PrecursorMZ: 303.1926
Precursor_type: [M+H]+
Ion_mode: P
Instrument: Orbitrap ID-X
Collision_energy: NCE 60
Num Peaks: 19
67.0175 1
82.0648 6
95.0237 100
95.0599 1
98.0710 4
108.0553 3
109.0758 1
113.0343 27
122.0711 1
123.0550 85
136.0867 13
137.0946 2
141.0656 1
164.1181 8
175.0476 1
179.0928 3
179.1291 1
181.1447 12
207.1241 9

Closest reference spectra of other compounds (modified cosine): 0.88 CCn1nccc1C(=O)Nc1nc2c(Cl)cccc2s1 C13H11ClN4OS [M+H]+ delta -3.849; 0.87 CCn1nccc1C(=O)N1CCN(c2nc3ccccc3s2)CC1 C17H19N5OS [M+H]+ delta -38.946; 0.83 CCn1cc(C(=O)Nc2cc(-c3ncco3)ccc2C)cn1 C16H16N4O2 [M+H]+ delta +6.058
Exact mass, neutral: 302.1855
Candidate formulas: C15H22N6O (-0.6 ppm), C17H25F3O (-1.4 ppm), C12H23FN6O2 (-4.4 ppm); 8 CHNOPSFCl formulas within 5 ppm
Which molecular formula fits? C15H22N6O
Report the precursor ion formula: C15H23N6O+
To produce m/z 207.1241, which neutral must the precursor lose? C5H8N2
State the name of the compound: 1-(1-ETHYL-1H-PYRAZOLE-5-CARBONYL)-4-(4-ETHYL-4H-1,2,4-TRIAZOL-3-YL)PIPERIDINE
Please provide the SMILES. C1CC(c2nncn2CC)CCN1C(=O)c1ccnn1CC
